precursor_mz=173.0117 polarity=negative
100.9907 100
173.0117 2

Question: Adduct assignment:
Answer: [M-H]-
Question: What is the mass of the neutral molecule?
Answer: 174.0196
Question: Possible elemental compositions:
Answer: C5H7N2O3P (-2.6 ppm), C6H7ClN2O2 (-3.6 ppm)
Question: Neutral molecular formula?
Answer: C6H7ClN2O2
Question: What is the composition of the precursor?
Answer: C6H6ClN2O2-
Question: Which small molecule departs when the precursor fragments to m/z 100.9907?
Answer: C3H4O2
Question: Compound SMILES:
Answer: O=C(O)CCn1cc(Cl)cn1
Question: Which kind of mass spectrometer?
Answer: Orbitrap ID-X
Question: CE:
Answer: NCE 20
